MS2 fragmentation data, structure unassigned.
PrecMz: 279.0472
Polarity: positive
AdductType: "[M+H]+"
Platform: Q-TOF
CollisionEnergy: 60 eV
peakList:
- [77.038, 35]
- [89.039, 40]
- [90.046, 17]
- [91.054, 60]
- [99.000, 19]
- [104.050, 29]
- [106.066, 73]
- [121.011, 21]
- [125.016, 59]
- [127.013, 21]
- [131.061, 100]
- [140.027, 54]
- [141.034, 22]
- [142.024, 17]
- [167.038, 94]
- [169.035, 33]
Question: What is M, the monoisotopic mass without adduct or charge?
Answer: 278.0393
Question: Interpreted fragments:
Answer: 125.016 C7H6Cl+; 91.054 C7H7+; 90.046 C7H6+; 89.039 C7H5+; 77.038 C6H5+
Question: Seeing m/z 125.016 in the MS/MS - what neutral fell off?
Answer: C5H6N4S
Question: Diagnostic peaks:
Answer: 125.016 = chlorobenzyl, 77.038 = phenyl
Question: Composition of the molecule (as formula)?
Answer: C12H11ClN4S
Question: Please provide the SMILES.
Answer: Cc1ccc(-n2cnnc2SCCC#N)cc1Cl
